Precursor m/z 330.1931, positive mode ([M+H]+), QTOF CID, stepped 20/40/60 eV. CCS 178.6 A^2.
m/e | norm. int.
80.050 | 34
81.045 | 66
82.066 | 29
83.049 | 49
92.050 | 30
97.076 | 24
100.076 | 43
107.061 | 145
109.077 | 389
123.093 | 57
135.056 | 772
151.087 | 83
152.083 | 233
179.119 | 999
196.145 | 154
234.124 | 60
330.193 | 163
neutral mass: 329.1852
formula: C17H23N5O2
smiles: CCn1cc(C2OCCCC2NC(=O)Nc2cnccc2C)cn1
